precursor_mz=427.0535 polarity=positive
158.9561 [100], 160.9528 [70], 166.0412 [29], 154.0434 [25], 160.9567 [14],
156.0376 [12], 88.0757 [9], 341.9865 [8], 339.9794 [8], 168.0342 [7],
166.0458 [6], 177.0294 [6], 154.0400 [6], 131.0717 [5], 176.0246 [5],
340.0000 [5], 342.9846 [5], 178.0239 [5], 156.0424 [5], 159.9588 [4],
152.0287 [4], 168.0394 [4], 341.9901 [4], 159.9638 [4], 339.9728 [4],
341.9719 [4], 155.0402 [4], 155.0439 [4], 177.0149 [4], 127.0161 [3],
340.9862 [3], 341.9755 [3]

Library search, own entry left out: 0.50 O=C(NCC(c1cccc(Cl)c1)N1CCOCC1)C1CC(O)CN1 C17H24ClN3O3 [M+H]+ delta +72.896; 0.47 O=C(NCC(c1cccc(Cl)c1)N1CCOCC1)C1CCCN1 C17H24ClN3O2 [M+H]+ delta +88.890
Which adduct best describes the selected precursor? [M+H]+
Molecular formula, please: C17H20BrClN4O2
Number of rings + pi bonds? 9
Report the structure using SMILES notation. O=C(Cn1cc(Br)cn1)NCC(c1ccc(Cl)cc1)N1CCOCC1
Instrument: Bruker timsTOF Pro 2
Collision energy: 40 eV
CCS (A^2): 193.3
